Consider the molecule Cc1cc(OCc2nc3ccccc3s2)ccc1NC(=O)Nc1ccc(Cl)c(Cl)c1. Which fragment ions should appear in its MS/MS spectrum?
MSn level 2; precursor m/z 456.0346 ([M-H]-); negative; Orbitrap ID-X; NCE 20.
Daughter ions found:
121.0531 = 9 / 134.0069 = 13 / 159.9725 = 100 / 295.0535 = 3
